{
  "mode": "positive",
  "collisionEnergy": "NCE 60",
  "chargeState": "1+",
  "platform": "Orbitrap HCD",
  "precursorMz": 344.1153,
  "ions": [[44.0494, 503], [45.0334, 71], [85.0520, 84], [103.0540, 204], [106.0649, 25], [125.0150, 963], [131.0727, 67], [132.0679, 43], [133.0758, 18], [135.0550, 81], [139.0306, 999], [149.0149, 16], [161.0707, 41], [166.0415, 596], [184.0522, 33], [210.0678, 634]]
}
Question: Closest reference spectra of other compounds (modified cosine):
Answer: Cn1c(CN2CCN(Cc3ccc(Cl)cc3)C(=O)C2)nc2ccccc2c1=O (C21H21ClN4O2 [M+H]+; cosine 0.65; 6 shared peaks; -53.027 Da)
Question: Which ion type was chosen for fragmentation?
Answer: [M+H]+
Question: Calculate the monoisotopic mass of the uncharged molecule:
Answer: 343.1088
Question: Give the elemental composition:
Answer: C18H18ClN3O2
Question: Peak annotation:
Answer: 210.0678 C11H13ClNO+; 166.0415 C9H9ClN+; 139.0306 C8H8Cl+; 135.0550 C7H7N2O+; 125.0150 C7H6Cl+; 103.0540 C8H7+; 85.0520 C4H7NO+; 44.0494 C2H6N+
Question: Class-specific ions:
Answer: 125.0150 = chlorobenzyl
Question: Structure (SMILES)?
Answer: O=C(CCc1cccc(Cl)c1)NCCn1cc(-c2ccoc2)cn1
